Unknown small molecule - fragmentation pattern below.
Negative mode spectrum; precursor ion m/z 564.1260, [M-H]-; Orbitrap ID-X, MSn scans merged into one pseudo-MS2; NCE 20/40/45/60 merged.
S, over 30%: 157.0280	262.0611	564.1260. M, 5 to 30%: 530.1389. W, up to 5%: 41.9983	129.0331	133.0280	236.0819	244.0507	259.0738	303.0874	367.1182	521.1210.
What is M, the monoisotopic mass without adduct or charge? 565.1355
Formula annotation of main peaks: 262.0611 C15H8N3O2-, 244.0507 C15H6N3O-, 236.0819 C14H10N3O-, 129.0331 C7H3N3-
Q: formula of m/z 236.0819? C14H10N3O-
Assigned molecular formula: C29H23N7O2S2
How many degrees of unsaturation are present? 22
Compound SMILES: O=C(c1ccccc1)c1ccc2nc(NC(=O)c3csc(C4CCN(c5ncnc6ccsc56)CC4)n3)[nH]c2c1
